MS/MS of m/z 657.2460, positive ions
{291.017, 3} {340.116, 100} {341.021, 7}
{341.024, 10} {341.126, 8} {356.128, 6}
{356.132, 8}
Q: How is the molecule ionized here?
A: [2M+Na]+
Q: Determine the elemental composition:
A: C15H16FN5O2
Q: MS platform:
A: Bruker timsTOF Pro 2
Q: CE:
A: stepped 20/40/60 eV
